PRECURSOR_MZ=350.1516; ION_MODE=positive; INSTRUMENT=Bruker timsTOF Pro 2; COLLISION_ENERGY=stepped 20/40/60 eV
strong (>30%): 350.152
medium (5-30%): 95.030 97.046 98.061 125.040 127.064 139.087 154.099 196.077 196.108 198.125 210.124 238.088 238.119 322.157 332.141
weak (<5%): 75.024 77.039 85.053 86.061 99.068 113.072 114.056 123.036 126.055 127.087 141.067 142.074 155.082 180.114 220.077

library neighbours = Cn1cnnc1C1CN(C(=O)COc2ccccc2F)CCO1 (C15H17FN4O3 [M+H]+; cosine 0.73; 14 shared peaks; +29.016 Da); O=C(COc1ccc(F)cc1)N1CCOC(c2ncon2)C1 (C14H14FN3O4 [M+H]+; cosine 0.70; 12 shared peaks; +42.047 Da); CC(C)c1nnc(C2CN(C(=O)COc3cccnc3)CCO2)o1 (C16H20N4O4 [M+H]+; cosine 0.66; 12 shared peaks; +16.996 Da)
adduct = [M+H]+
formula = C17H20FN3O4
fragments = 238.119 C11H16N3O3+, 125.040 C7H6FO+, 98.061 C5H8NO+, 97.046 C6H6F+, 95.030 C6H4F+
smiles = CC(C)c1nnc(C2CN(C(=O)COc3ccc(F)cc3)CCO2)o1
